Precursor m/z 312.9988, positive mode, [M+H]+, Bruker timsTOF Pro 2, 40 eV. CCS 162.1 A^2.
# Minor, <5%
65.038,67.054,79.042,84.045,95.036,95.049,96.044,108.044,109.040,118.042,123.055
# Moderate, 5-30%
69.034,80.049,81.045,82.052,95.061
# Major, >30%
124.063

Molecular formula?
C12H10BrFN2O2
Top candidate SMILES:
c1cc(Br)cc(F)c1OCc1nnc(C2CC2)o1
